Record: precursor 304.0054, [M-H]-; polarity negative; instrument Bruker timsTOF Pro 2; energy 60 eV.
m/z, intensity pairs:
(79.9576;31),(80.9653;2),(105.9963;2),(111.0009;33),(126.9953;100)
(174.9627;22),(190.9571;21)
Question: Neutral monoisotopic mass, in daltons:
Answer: 305.0125
Question: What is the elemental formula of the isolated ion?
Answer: C11H11ClNO5S-
Question: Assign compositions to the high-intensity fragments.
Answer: 174.9627 C6H4ClO2S-; 111.0009 C6H4Cl-; 79.9576 O3S-
Question: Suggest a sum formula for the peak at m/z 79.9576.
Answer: O3S-
Question: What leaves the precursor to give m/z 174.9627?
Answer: C5H7NO3
Question: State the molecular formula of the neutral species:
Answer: C11H12ClNO5S
Question: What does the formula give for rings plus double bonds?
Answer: 6
Question: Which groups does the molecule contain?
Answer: carboxylic acid, sulfonamide, benzene ring, morpholine, aryl chloride
Question: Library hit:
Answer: 4-(3-chlorobenzenesulfonyl)morpholine-3-carboxylic acid
Question: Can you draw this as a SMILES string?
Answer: O=C(O)C1COCCN1S(=O)(=O)c1cccc(Cl)c1
